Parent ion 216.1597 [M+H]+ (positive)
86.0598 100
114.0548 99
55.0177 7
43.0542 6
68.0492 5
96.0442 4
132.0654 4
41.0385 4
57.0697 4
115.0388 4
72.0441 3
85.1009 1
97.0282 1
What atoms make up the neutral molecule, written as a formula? C11H21NO3. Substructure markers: 57.0697 = butyl cation. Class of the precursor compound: Amino acids, peptides, and analogues. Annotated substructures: ester; ketone; primary amine. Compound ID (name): Hexaminolevulinate. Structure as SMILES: CCCCCCOC(=O)CCC(=O)CN. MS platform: Orbitrap ID-X. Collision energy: NCE 30%.
